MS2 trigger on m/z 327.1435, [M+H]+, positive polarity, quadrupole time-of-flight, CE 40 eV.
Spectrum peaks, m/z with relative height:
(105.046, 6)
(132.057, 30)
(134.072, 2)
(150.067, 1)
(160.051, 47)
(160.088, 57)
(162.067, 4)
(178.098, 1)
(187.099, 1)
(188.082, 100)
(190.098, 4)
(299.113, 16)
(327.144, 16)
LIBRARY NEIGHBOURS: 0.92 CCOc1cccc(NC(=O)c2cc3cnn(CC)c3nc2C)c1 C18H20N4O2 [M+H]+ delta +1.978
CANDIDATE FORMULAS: C14H24F2O4S (-0.3 ppm), C15H17F3N4O (+2.4 ppm), C9H22N6O5S (-3.1 ppm), C15H23ClN4S (+9.3 ppm); 46 CHNOPSFCl formulas within 10 ppm
FORMULA: C15H17F3N4O
PRECURSOR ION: C15H18F3N4O+
RDBE: 8
SMILES: CCn1ncc2cc(C(=O)NCC3(C(F)(F)F)CC3)c(C)nc21
NAME: 1-ethyl-6-methyl-N-{[1-(trifluoromethyl)cyclopropyl]methyl}-1H-pyrazolo[3,4-b]pyridine-5-carboxamide
